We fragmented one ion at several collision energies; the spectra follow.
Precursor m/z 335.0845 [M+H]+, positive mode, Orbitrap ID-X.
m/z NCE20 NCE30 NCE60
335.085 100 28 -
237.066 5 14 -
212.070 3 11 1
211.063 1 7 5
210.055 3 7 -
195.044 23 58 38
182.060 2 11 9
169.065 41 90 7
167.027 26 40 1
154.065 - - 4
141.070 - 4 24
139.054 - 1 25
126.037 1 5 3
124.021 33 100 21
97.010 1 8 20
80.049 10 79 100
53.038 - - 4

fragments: 237.066 C14H9N2O2+; 212.070 C13H10NO2+; 195.044 C13H7O2+; 182.060 C12H8NO+; 169.065 C12H9O+; 167.027 C7H7N2OS+; 124.021 C6H6NS+; 97.010 C5H5S+
formula: C19H14N2O2S
name: N'-[(3-methyl-2-thienyl)methylene]naphtho[2,1-b]furan-2-carbohydrazide
smiles: Cc1ccsc1C=NNC(=O)c1cc2c(ccc3ccccc32)o1
